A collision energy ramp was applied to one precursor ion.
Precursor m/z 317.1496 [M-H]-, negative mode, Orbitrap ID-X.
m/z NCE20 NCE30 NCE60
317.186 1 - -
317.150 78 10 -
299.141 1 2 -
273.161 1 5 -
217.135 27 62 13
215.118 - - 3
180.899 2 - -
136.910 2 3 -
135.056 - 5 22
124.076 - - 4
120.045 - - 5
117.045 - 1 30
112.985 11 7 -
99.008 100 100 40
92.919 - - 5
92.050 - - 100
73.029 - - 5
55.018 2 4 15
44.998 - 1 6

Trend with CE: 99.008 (C4H3O3-) dominant early, 92.050 (C6H6N-) dominant late.
{"formula": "C17H22N2O4", "smiles": "c1cccc(C(=O)N2CCCCCC2)c1NC(=O)CCC(=O)O"}
